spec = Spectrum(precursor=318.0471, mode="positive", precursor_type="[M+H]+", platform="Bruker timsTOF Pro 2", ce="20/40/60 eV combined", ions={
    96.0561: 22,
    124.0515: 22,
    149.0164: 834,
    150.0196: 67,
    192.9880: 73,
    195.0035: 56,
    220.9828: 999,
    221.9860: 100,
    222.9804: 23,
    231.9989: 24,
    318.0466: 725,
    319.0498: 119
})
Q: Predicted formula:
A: C15H12ClN3OS
Q: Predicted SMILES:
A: Cn1cc(NC(=O)c2ccc(-c3ccc(Cl)cc3)s2)cn1
